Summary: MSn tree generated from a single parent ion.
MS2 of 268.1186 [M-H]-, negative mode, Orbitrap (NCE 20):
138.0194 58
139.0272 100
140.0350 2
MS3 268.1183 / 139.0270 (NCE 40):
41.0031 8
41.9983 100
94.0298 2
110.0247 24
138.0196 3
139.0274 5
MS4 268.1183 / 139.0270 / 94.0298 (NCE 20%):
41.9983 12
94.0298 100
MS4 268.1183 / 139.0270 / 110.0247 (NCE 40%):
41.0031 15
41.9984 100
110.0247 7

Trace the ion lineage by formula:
C13H18NO5-, minus C7H13O2 gives C6H5NO3-, minus CHO2 gives C5H4NO-
C13H18NO5-, minus C7H13O2 gives C6H5NO3-, minus CHO gives C5H4NO2-
Chemical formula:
C13H19NO5
Any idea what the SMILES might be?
COC(O)(CC(C)C)C1Oc2cc(C)[nH]c(=O)c2O1
What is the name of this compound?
2-(1-hydroxy-1-methoxy-3-methylbutyl)-6-methyl-5H-[1,3]dioxolo[4,5-c]pyridin-4-one
